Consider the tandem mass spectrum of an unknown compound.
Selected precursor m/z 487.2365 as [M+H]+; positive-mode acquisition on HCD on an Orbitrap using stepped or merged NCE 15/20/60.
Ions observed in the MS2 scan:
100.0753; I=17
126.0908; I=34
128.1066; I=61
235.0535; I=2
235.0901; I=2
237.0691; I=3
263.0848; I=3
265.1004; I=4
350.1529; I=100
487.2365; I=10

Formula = C25H34N4O4S
Smiles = C1COCCN1CCCn1c2c(c(SCC(=O)Nc3cc(C)ccc3OC)nc1=O)CCCC2
